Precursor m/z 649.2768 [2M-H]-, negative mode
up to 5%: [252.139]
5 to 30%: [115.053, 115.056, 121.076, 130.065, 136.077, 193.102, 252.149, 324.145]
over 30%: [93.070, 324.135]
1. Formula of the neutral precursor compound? C18H19N3O3
2. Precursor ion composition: C36H37N6O6-
3. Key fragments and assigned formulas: 324.135 C18H18N3O3-, 115.056 C9H7-, 93.070 C7H9-
4. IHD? 11
5. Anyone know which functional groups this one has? carboxylic acid; amide; benzene ring; alkyne
6. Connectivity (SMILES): C#CCCC1(CCC(=O)NC2CC(C(=O)O)c3ccccc32)N=N1
7. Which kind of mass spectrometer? Bruker timsTOF Pro 2
8. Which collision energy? 40 eV
9. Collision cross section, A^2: 248.2
